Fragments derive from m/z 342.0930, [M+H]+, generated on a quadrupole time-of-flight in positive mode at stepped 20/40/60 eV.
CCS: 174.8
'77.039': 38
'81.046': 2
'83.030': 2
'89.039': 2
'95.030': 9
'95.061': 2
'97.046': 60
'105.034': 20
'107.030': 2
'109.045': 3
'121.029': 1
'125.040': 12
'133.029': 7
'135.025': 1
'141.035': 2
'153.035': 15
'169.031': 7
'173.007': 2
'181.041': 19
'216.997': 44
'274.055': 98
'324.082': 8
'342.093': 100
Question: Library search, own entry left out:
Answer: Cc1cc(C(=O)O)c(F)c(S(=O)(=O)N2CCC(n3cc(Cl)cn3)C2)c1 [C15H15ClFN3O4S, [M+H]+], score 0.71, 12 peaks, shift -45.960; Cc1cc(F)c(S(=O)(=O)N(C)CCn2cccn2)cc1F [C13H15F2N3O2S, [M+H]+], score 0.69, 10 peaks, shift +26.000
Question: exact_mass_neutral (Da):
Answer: 341.0846
Question: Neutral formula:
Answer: C14H16FN3O4S
Question: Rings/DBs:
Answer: 8
Question: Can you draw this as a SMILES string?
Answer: Cc1cc(C(=O)O)c(F)c(S(=O)(=O)N(C)CCn2cccn2)c1
